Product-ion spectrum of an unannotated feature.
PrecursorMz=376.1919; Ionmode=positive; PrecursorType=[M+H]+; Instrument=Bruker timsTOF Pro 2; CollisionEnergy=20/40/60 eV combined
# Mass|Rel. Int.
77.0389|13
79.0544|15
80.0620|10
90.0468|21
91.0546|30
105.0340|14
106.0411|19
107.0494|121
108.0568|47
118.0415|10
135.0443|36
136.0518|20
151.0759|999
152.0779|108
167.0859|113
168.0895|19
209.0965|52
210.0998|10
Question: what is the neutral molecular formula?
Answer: C24H25NO3
Question: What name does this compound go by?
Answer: N-[(3,4-dimethoxyphenyl)methyl]-3,3-diphenylpropanamide
Question: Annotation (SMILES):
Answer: COc1ccc(CNC(=O)CC(c2ccccc2)c2ccccc2)cc1OC
